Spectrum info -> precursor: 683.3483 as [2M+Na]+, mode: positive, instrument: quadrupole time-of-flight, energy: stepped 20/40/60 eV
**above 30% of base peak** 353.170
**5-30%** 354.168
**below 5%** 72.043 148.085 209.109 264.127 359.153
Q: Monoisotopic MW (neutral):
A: 330.1804
Q: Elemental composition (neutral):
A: C16H22N6O2
Q: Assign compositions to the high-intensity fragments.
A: 353.170 C16H22N6NaO2+
Q: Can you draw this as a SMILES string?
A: Cc1ccn2c(NC(=O)C3CCN(C(=O)N(C)C)CC3)nnc2c1
